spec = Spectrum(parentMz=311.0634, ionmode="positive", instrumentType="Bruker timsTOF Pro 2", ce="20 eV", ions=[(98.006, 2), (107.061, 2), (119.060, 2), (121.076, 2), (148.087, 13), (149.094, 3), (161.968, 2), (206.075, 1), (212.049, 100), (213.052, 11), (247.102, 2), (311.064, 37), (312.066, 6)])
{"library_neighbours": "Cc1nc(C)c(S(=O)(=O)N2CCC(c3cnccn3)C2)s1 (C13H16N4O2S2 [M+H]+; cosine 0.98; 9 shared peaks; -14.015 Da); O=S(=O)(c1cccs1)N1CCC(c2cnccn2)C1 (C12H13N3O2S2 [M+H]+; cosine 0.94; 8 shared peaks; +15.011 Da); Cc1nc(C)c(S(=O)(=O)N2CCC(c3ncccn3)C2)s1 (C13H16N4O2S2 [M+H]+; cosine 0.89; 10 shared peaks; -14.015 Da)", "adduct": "[M+H]+", "candidate_formulas": "C12H14N4O2S2 (+1.0 ppm), C7H15ClN8S2 (+3.7 ppm), C9H18ClF2O5P (+4.1 ppm), C10H11N6O4P (-5.9 ppm); 76 CHNOPSFCl formulas within 10 ppm", "formula": "C12H14N4O2S2", "precursor_ion": "C12H15N4O2S2+", "smiles": "Cc1ncc(S(=O)(=O)N2CCC(c3cnccn3)C2)s1", "name": "2-{1-[(2-methyl-1,3-thiazol-5-yl)sulfonyl]pyrrolidin-3-yl}pyrazine"}
